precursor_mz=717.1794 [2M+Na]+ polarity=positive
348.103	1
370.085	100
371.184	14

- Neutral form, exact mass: 347.0940
- So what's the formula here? C16H17N3O4S
- MS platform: Bruker timsTOF Pro 2
- CE: 40 eV
- CCS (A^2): 248.9
